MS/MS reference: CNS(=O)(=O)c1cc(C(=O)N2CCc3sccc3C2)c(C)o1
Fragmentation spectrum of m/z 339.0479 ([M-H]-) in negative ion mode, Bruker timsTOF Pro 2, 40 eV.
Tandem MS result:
81.0344   29 = C5H5O-
83.0139   35
93.9972   32 = CH4NO2S-
108.0461   13 = C6H6NO-
123.0329   43 = C6H5NO2-
136.0401   21 = C7H6NO2-
161.0439   17
180.0492   28
202.0337   13 = C11H8NOS-
203.0404   15
204.0492   90 = C11H10NOS-
216.0494   47 = C12H10NOS-
218.0655   31 = C12H12NOS-
228.0490   14 = C13H10NOS-
231.0361   24 = C12H9NO2S-
246.0597   100 = C13H12NO2S-
Ion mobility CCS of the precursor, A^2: 185.3
